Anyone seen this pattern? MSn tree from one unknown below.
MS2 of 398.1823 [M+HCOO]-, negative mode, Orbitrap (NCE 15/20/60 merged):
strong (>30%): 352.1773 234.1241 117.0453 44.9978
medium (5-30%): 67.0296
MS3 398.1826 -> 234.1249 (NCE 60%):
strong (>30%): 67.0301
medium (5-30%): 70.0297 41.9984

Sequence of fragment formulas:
C20H24N5O4- -(C8H8N2O2)-> C12H16N3O2-
1. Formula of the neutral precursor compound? C19H23N5O2
2. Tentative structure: O=C(CCn1ccc2cccnc21)NC1CC(Cn2cccn2)CC1O
